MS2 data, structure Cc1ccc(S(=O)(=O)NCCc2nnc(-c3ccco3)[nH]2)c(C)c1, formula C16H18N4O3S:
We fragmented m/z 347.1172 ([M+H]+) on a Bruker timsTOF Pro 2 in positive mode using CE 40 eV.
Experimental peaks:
77.0398 8 C6H5+
79.0555 10
91.0555 3 C7H7+
103.0554 9 C8H7+
105.0707 100 C8H9+
125.0429 5 C7H9S+
134.0723 4 C7H8N3+
148.0515 6 C7H6N3O+
149.0593 15
162.0669 11 C8H8N3O+
176.0702 3
177.0781 7 C8H9N4O+
Collision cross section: 179.5
